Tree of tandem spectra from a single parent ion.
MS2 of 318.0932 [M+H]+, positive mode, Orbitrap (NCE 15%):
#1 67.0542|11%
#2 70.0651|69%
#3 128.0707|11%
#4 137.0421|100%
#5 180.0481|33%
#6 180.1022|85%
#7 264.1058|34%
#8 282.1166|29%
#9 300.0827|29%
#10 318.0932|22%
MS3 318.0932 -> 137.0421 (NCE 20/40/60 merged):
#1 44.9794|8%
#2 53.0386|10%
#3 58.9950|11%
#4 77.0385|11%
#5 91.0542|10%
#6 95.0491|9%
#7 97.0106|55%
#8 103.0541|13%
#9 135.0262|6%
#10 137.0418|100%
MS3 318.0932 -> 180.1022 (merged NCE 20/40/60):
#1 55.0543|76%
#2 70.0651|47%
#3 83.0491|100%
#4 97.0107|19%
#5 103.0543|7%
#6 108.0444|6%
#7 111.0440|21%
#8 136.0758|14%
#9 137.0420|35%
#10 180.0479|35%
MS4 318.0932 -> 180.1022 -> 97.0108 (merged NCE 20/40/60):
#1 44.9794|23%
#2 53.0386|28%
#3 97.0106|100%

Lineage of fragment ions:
C14H21ClNO3S+ -(C6H12ClNO3)-> C8H9S+
C14H21ClNO3S+ -(C4H7ClOS)-> C10H14NO2+
FORMULA	C14H20ClNO3S
SMILES	c1(Cl)ccc(CCCCNC(=O)C(O)C2(O)CCC2)s1
